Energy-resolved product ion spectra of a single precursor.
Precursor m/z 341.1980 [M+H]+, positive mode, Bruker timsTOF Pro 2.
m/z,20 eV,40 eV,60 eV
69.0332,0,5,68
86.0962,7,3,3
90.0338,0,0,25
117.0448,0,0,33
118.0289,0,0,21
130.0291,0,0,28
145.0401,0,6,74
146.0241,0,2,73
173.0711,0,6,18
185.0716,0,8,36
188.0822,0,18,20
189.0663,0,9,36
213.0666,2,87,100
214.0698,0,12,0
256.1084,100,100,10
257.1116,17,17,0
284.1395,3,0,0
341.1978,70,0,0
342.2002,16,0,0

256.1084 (C14H14N3O2+) is most intense at low collision energy but is overtaken by 213.0666 (C12H9N2O2+) at high collision energy.
Annotate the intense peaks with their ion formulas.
256.1084 C14H14N3O2+, 213.0666 C12H9N2O2+, 188.0822 C10H10N3O+, 185.0716 C11H9N2O+, 173.0711 C10H9N2O+, 145.0401 C8H5N2O+, 130.0291 C8H4NO+, 118.0289 C7H4NO+
Best-fit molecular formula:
C19H24N4O2
Annotated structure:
CCN(CCNC(=O)c1cccc(-c2noc(C3CC3)n2)c1)C1CC1
